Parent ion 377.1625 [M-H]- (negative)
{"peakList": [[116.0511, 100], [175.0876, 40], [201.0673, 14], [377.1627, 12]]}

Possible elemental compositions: C15H28Cl2N6O (-1.0 ppm), C21H22N4O3 (+1.5 ppm), C15H24F2N4O5 (-4.5 ppm); 89 CHNOPSFCl formulas within 10 ppm. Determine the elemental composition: C21H22N4O3. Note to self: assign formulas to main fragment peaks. 201.0673 C11H9N2O2-; 175.0876 C10H11N2O-; 116.0511 C8H6N-. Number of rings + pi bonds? 13. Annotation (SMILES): COC(=O)c1cc(C(=O)NC(C)CNc2ccccc2)n(-c2ccccc2)n1. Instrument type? Bruker timsTOF Pro 2. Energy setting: stepped 20/40/60 eV. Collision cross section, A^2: 195.7.
